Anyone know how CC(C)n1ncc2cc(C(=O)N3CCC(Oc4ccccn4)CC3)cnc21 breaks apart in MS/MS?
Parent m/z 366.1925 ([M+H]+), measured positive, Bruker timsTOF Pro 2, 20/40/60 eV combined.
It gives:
- 30-100%: 146.0358 [C7H4N3O+]	188.0822 [C10H10N3O+]	271.1559 [C15H19N4O+]
- 5-30%: 118.0403 [C6H4N3+]
- 0-5%: 96.0449 [C5H6NO+]	366.1926 [C20H24N5O2+]
Ion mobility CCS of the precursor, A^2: 192.7
